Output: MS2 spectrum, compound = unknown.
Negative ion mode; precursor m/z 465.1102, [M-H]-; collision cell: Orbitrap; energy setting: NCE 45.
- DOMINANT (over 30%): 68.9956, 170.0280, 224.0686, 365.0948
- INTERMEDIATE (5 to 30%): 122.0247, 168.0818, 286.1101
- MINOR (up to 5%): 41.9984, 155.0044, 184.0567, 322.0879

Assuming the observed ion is [M-H]-, M is 465.1102 + 1.0073 = 466.1175 Da.
formula_candidates=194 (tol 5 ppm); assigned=C22H21F3N2O4S; error=+0.1 ppm; rdbe=12
Candidate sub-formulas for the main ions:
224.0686 C12H9F3N-, loss of C10H11NO4S
170.0280 C7H8NO2S-, loss of C15H12F3NO2
168.0818 C12H10N-, loss of C10H10F3NO4S
155.0044 C6H5NO2S-, loss of C16H15F3NO2
68.9956 CF3-, loss of C21H20N2O4S
41.9984 CNO-, loss of C21H20F3NO3S; cyanate
Interpreted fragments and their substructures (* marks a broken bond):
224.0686 *c1cn(*)c(-c2ccccc2C(F)(F)F)c1C
170.0280 *Nc1ccc(S(C)(=O)=O)cc1
155.0044 *Nc1ccc(S(*)(=O)=O)cc1
68.9956 *C(F)(F)F
The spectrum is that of Esaxerenone, C22H21F3N2O4S, SMILES c1(S(C)(=O)=O)ccc(NC(=O)c2cn(CCO)c(-c3ccccc3C(F)(F)F)c2C)cc1.
Can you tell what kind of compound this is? Benzenoids > Benzene and substituted derivatives > Anilides
